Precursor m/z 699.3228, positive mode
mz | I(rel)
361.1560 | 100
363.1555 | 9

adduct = [2M+Na]+
formula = C17H26N2O3S
instrument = Bruker timsTOF Pro 2
collision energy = 20 eV
ccs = 257.7
